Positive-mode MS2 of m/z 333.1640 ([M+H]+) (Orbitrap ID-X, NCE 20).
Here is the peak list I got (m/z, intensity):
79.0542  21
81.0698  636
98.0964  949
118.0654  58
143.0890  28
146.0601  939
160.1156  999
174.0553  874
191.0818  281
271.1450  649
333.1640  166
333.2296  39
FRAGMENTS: 271.1450 C16H19N2O2+; 174.0553 C10H8NO2+; 160.1156 C8H18NS+; 146.0601 C9H8NO+; 98.0964 C6H12N+
FORMULA: C18H24N2O2S
RDBE: 8
SMILES: C(C)SC1CCCCN(C(=O)CN2C(=O)Cc3ccccc32)C1
